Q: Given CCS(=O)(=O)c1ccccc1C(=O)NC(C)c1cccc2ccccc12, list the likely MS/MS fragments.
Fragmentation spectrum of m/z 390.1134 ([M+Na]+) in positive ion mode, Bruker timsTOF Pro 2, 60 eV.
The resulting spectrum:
> 30 %:
153.0704 / 155.0856 [C12H11+]
5–30 %:
128.0618 [C10H8+] / 129.0710 / 154.0783
≤ 5 %:
115.0520 / 115.0541 / 115.0563 / 115.0588 / 127.0558 / 154.0687 / 154.0822
Collision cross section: 183.9
